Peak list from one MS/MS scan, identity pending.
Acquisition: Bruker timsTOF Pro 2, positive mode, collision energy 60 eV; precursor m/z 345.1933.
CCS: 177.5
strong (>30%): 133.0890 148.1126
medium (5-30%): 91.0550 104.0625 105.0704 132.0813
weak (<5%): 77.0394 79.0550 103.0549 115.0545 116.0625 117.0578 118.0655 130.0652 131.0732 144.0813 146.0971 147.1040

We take [M+H]+, so the intact neutral weighs 345.1933 - 1.0073 = 344.1860 Da.
How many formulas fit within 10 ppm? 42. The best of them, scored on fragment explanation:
C16H29N2O4P -1.4 ppm, 97%
C18H24N4O3 +3.4 ppm, 96%
C16H21FN8 -3.8 ppm, 97%
C12H25N8O2P +6.4 ppm, 98%
Explained-intensity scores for C18H24N4O3 and C12H25N8O2P are indistinguishable; the molecular formula is C18H24N4O3 (+3.4 ppm, RDBE 9).
Main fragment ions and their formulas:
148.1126 C10H14N+, loss of C8H11N3O3
133.0890 C9H11N+, loss of C9H14N3O3
132.0813 C9H10N+, loss of C9H15N3O3
118.0655 C8H8N+, loss of C10H17N3O3
105.0704 C8H9+, loss of C10H16N4O3
104.0625 C8H8+, loss of C10H17N4O3
91.0550 C7H7+, loss of C11H18N4O3; benzyl/tropylium
Proposed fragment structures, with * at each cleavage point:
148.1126 *C(Cc1ccccc1)N(C)C
105.0704 *C(*)Cc1ccccc1
104.0625 *C(*)Cc1ccccc1
91.0550 *Cc1ccccc1
These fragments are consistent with 2-(dimethylamino)-1-[2-(5-methyl-1,3,4-oxadiazol-2-yl)morpholin-4-yl]-3-phenylpropan-1-one, C18H24N4O3 (Cc1nnc(C2CN(C(=O)C(Cc3ccccc3)N(C)C)CCO2)o1).
